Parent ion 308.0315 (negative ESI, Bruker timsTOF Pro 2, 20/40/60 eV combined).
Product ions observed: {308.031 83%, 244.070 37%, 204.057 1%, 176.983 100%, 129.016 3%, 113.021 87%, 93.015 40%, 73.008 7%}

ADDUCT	[M-H]-
CANDIDATE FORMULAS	C13H9F2N3O2S (+1.4 ppm), C13H12FN3OS2 (-5.8 ppm), C15H10ClF2NO2 (+6.4 ppm), C7H18Cl2N3O4P (-7.8 ppm), C11H8F5N3S (+9.3 ppm); 66 CHNOPSFCl formulas within 10 ppm
FORMULA	C13H9F2N3O2S
SMILES	O=S(=O)(Nc1cccc2[nH]cnc12)c1cc(F)cc(F)c1
